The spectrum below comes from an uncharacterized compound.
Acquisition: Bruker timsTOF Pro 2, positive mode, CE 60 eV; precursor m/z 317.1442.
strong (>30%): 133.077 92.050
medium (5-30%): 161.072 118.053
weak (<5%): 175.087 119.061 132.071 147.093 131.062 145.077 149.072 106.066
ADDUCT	[M+H]+
FORMULA	C16H20N4OS
SMILES	CCc1nnsc1C(=O)N1c2ccccc2N(C)CCC1C
